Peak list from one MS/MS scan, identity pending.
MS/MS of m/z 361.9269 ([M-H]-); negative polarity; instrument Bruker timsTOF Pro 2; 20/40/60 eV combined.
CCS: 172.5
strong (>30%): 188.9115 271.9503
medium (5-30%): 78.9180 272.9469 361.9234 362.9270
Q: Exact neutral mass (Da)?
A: 362.9332
Q: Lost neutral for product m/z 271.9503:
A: C2H2O2S
Q: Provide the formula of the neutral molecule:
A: C12H11BrClNO3S
Q: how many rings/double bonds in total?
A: 7
Q: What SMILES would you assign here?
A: O=C(NC1(C(=O)O)CCSC1)c1ccc(Br)cc1Cl
